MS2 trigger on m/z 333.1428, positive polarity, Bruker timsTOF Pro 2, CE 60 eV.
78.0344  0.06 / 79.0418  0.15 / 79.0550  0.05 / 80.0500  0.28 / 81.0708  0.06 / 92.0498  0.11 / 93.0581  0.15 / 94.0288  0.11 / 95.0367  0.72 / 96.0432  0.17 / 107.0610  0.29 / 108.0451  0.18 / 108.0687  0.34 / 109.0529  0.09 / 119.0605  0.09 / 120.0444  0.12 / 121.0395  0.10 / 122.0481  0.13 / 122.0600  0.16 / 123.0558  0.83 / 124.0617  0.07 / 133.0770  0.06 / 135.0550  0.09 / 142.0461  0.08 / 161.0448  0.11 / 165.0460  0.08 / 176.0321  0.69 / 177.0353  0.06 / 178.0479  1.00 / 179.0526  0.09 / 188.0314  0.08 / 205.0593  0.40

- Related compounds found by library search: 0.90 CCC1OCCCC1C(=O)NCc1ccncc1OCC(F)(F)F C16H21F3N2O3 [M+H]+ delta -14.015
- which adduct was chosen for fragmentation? [M+H]+
- Possible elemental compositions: C10H25N2O8P (+2.0 ppm), C15H19F3N2O3 (+2.2 ppm), C15H25ClN2O2S (+9.0 ppm); 61 CHNOPSFCl formulas within 10 ppm
- Molecular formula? C15H19F3N2O3
- Peak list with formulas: 178.0479 C7H7F3NO+; 123.0558 C6H7N2O+; 95.0367 C5H5NO+
- Structure, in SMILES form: c1(CNC(=O)C2CCCOC2C)ccncc1OCC(F)(F)F
- Give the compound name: (2S,3S)-2-methyl-N-{[3-(2,2,2-trifluoroethoxy)pyridin-4-yl]methyl}oxane-3-carboxamide
